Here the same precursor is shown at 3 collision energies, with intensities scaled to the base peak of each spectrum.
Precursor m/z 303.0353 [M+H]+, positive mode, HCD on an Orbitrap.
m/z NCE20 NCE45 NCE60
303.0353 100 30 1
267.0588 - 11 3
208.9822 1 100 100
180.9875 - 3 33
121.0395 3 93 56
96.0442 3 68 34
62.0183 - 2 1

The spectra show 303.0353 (C15H12ClN2OS+) as the strongest signal at low energy, with 208.9822 (C10H6ClOS+) taking its place at high energy.
- Propose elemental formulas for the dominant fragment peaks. 267.0588 C15H11N2OS+, 208.9822 C10H6ClOS+, 180.9875 C9H6ClS+, 121.0395 C6H5N2O+
- Give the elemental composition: C15H11ClN2OS
- In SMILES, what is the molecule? Cc1ccc2c(Cl)c(C(=O)Nc3cccnc3)sc2c1
